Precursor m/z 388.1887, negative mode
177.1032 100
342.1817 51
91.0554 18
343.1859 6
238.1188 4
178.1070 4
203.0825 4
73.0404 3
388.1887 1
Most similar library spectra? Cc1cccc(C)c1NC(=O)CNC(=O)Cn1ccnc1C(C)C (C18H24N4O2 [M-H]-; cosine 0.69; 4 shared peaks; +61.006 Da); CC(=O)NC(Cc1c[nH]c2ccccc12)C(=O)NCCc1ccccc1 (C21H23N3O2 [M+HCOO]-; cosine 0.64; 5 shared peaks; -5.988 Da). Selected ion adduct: [M+HCOO]-. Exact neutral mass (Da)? 343.1896. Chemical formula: C19H25N3O3. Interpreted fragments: 342.1817 C19H24N3O3-; 238.1188 C11H16N3O3-; 203.0825 C11H11N2O2-; 177.1032 C10H13N2O-; 91.0554 C7H7-. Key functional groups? amide; urea; benzene ring; furan. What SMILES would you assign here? c1ccc(CCNC(=O)CNC(=O)NC(C)c2cc(C)oc2C)cc1. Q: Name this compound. 2-({[1-(2,5-dimethylfuran-3-yl)ethyl]carbamoyl}amino)-N-(2-phenylethyl)acetamide. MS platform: Bruker timsTOF Pro 2. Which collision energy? stepped 20/40/60 eV. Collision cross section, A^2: 196.5.
